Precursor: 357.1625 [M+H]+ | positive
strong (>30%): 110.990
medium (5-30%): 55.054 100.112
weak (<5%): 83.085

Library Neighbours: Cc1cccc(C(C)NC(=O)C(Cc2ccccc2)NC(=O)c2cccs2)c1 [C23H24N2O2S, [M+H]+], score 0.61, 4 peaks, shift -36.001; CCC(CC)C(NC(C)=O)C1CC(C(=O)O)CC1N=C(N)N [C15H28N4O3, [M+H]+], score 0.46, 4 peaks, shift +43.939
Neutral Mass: 356.1558
Formula: C20H24N2O2S
Rdbe: 10
Smiles: CC(C)C1CN(C(=O)C(Cc2ccccc2)NC(=O)c2cccs2)C1
Instrument: Orbitrap ID-X
Collision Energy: 60% (normalized)
